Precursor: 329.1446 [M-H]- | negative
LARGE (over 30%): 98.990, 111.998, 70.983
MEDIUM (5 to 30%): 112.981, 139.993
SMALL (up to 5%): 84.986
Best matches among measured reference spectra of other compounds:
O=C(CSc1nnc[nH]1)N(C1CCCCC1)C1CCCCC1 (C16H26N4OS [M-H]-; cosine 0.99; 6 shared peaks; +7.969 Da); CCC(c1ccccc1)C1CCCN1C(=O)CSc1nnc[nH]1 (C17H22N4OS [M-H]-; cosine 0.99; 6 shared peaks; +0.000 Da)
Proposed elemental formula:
C17H22N4OS
Putative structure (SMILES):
Cc1ccc(CC2CCCN(C(=O)CSc3nnc[nH]3)C2)cc1
Which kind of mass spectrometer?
Bruker timsTOF Pro 2
Collision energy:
60 eV
Collision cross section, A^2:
180.2
